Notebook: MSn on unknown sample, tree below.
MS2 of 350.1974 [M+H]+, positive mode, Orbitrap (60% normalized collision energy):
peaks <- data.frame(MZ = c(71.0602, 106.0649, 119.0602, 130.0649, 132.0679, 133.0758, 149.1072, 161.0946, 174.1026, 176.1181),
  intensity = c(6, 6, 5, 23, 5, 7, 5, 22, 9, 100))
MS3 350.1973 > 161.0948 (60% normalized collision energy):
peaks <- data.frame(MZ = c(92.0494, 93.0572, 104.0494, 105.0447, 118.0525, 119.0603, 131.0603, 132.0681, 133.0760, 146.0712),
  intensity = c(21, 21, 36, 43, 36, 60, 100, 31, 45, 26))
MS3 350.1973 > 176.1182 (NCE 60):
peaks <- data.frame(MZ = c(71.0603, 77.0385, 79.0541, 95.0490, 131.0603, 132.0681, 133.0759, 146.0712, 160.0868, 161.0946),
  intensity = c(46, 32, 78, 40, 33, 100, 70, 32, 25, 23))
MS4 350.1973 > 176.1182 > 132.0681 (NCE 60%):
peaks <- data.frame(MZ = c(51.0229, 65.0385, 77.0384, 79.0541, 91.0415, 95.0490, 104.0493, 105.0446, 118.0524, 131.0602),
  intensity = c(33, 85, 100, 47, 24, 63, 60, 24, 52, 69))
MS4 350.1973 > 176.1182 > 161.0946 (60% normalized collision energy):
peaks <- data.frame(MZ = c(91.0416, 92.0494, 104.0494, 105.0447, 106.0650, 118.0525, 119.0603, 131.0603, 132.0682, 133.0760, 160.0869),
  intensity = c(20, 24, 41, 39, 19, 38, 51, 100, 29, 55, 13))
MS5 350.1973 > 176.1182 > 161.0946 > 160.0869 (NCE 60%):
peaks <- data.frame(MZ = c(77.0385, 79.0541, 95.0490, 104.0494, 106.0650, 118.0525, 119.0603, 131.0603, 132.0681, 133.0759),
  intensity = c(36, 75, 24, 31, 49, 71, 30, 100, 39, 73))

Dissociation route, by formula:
C20H24N5O+ -(C11H13N2O)-> C9H11N3+
C20H24N5O+ -(C10H10N2O)-> C10H14N3+ -(C2H6N)-> C8H8N2+
C20H24N5O+ -(C10H10N2O)-> C10H14N3+ -(CH3)-> C9H11N3+ -(H)-> C9H10N3+
Q: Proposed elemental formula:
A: C20H23N5O
Q: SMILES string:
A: CN(C)c1ncc2c(n1)CCC(NC(=O)Cn1ccc3ccccc31)C2
